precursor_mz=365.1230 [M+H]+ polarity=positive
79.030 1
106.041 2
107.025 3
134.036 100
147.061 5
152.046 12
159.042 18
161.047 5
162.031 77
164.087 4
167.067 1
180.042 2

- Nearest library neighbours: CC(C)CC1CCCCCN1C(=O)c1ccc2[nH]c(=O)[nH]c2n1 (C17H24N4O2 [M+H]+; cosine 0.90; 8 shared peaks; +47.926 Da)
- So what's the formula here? C17H15F3N4O2
- Can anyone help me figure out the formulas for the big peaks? 164.087 C10H11FN+, 162.031 C7H4N3O2+, 159.042 C8H6F3+
- Which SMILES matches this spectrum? CC(Cc1ccccc1C(F)(F)F)NC(=O)c1ccc2[nH]c(=O)[nH]c2n1
- What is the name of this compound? 2-oxo-N-{1-[2-(trifluoromethyl)phenyl]propan-2-yl}-1H,2H,3H-imidazo[4,5-b]pyridine-5-carboxamide
- MS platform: Bruker timsTOF Pro 2
- CE: 40 eV
- CCS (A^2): 179.8
